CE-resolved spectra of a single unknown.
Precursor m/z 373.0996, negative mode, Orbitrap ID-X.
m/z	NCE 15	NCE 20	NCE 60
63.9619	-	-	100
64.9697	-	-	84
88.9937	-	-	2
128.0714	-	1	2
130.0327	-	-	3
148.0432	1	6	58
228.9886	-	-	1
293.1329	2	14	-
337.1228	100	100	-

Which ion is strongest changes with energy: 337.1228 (C16H21N2O4S-) at the low end, 63.9619 (O2S-) at the high end.
1. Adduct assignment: [M+Cl]-
2. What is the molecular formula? C16H22N2O4S
3. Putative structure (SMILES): O=C(O)C1CCCN(S(=O)(=O)N(Cc2ccccc2)C2CC2)C1
